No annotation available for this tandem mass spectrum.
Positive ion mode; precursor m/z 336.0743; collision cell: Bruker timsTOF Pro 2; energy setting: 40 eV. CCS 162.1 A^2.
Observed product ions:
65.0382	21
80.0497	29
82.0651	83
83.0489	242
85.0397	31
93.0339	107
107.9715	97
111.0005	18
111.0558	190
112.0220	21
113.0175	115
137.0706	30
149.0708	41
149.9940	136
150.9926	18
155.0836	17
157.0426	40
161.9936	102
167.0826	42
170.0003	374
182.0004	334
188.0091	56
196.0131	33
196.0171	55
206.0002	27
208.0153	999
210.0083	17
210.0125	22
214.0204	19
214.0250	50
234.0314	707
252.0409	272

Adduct [M+H]+ -> M = 336.0743 - 1.0073 = 335.0670 Da
Of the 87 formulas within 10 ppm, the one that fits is C11H12F3N5O2S (+1.9 ppm, RDBE 7).
Consistent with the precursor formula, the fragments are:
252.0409 C8H9F3N3OS+, loss of C3H4N2O
234.0314 C8H7F3N3S+, loss of C3H6N2O2
208.0153 C6H5F3N3S+, loss of C5H8N2O2
182.0004 C4H3F3N3S+, loss of C7H10N2O2
170.0003 C3H3F3N3S+, loss of C8H10N2O2
Portions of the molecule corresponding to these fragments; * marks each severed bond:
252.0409 *C1CCC(CNc2nc(C(F)(F)F)ns2)O1
208.0153 *CC(*)CNc1nc(C(F)(F)F)ns1
182.0004 *CNc1nc(C(F)(F)F)ns1
170.0003 *Nc1nc(C(F)(F)F)ns1
Formula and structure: C11H12F3N5O2S; Cc1noc(C2CCC(CNc3nc(C(F)(F)F)ns3)O2)n1
